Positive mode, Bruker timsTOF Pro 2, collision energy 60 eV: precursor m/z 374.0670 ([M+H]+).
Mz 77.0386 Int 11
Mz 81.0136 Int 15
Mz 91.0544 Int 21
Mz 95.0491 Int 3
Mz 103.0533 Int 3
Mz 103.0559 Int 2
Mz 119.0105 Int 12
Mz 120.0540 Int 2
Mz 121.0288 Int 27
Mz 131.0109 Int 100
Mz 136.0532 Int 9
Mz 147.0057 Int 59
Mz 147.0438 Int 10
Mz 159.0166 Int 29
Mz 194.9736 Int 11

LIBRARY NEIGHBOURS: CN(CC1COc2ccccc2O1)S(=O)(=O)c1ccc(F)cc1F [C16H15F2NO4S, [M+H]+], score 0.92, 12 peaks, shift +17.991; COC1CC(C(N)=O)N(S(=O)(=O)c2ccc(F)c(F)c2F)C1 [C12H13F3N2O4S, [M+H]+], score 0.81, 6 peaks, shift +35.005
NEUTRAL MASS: 373.0596
FORMULA: C16H14F3NO4S
FRAGMENTS: 147.0438 C9H7O2+; 131.0109 C6H2F3+; 121.0288 C7H5O2+; 95.0491 C6H7O+; 91.0544 C7H7+; 77.0386 C6H5+
SMILES: CN(CC1COc2ccccc2O1)S(=O)(=O)c1ccc(F)c(F)c1F
